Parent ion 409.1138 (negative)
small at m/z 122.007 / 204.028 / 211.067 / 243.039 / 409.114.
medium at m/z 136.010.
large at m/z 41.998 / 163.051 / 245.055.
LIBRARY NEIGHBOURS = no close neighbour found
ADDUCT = [M-H]-
NEUTRAL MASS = 410.1213
FORMULA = C21H19FN4O2S
FRAGMENTS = 245.055 C13H10FN2S-, 243.039 C13H8FN2S-, 163.051 C8H7N2O2-, 136.010 C6H4N2S-, 41.998 CNO-
SMILES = n1(Cc2ccc(F)cc2)nc(C)c2cc(C(=O)NCCc3ccc(=O)[nH]c3)sc21
INSTRUMENT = Orbitrap ID-X
COLLISION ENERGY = 30% (normalized)
